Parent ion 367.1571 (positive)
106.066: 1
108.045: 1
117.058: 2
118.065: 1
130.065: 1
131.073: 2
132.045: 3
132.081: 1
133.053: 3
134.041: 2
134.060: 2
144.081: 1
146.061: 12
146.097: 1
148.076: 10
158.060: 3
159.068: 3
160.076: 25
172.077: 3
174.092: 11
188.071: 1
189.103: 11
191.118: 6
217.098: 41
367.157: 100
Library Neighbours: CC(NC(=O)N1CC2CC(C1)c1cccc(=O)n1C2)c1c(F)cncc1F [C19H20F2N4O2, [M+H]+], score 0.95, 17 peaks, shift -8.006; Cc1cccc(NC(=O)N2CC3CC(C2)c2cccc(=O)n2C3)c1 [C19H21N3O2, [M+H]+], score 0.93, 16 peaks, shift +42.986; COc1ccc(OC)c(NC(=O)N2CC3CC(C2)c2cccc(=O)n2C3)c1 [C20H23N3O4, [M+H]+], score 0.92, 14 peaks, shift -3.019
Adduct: [M+H]+
Formula: C20H19FN4O2
Rdbe: 13
Smiles: N#Cc1ccc(CNC(=O)N2CC3CC(C2)c2cccc(=O)n2C3)cc1F
Instrument: Bruker timsTOF Pro 2
Collision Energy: stepped 20/40/60 eV
Ccs: 173.5
